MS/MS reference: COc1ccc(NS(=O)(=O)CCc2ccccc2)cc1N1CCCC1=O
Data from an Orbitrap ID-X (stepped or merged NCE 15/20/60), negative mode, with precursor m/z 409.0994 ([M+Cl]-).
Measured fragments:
#ProductMz	height	label
63.9620	5	O2S-
161.0720	3	C9H9N2O-
169.0325	4	C8H9O2S-
190.0749	100	C10H10N2O2-
205.0974	20	C11H13N2O2-
269.0594	11	C11H13N2O4S-
373.1223	54	C19H21N2O4S-
